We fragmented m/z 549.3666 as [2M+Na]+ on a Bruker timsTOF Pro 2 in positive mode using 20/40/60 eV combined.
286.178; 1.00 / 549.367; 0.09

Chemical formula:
C16H25NO2
Q: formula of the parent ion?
C32H50N2NaO4+
Major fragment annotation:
286.178 C16H25NNaO2+
Determine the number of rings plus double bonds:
5
